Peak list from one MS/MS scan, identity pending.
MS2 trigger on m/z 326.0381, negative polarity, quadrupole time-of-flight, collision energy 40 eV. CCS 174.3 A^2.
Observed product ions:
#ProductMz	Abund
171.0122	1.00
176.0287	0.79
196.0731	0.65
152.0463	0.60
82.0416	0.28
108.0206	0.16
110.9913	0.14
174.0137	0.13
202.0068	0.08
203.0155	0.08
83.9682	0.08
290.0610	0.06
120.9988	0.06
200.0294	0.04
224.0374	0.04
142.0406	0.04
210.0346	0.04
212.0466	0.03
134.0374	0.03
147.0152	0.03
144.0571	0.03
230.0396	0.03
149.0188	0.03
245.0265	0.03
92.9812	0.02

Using [M-H]-, the arithmetic 326.0381 + 1.0073 gives 327.0454 Da for M.
Formula: C13H14ClN3O3S, +2.9 ppm, RDBE 8 (one of 92 candidates at 10 ppm).
Taking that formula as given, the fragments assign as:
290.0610 C13H12N3O3S-, loss of hydrogen chloride (ClH)
196.0731 C8H10N3O3-, loss of C5H3ClS
176.0287 C8H6N3S-, loss of C5H7ClO3
174.0137 C8H4N3S-, loss of C5H9ClO3
152.0463 C6H6N3O2-, loss of C7H7ClOS
108.0206 C4H2N3O-, loss of C9H11ClO2S
82.0416 C3H4N3-, loss of C10H9ClO3S
Final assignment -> N-{1-[(5-chlorothiophen-2-yl)methyl]-1H-pyrazol-5-yl}-1,4-dioxane-2-carboxamide, C13H14ClN3O3S, C(c1ccc(Cl)s1)n1nccc1NC(=O)C1COCCO1
